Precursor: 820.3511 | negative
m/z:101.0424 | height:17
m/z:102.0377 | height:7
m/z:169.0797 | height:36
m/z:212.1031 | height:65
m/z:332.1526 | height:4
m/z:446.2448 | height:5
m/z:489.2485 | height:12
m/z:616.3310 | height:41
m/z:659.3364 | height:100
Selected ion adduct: [M+HCOO]-
Give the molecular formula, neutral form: C40H53N7O5S2
Which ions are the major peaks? 212.1031 C9H14N3O3-, 169.0797 C8H13N2S-
What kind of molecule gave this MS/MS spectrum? Carboxylic acids and derivatives / Amino acids, peptides, and analogues
Functional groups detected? amide; tertiary amine; urea; carbamate; benzene ring; morpholine; thiazole
Which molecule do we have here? Cobicistat
Annotation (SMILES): CC(C)c1nc(CN(C)C(=O)NC(CCN2CCOCC2)C(=O)NC(CCC(Cc2ccccc2)NC(=O)OCc2cncs2)Cc2ccccc2)cs1
Instrument: Orbitrap ID-X
Collision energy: NCE 15/20/60 merged
